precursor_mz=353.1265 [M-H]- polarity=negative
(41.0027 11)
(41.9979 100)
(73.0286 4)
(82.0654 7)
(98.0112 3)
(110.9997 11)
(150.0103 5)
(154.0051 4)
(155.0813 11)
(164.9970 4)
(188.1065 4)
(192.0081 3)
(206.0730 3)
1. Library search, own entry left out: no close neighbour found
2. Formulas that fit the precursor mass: C17H23ClN2O4 (-2.4 ppm), C8H22ClF3N8S (+2.5 ppm), C16H26ClF2O2P (+3.0 ppm), C18H18F4N2O (-4.9 ppm); 36 CHNOPSFCl formulas within 5 ppm
3. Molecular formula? C17H23ClN2O4
4. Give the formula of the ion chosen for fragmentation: C17H22ClN2O4-
5. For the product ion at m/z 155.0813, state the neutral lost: C10H11ClO2
6. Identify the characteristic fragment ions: 41.9979 = cyanate
7. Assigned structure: c1cc(C(=O)NC(CC(C)C)C(=O)NCCC(=O)OC)ccc1Cl
8. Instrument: Orbitrap ID-X
9. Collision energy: NCE 60%
